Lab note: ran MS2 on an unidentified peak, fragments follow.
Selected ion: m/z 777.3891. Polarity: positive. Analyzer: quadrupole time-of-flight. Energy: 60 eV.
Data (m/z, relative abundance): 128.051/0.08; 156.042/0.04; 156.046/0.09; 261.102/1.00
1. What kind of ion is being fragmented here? [2M+H]+
2. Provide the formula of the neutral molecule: C23H24N4O2
3. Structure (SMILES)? CC(=O)N1CCN(Cc2ccc(NC(=O)c3nccc4ccccc34)cc2)CC1
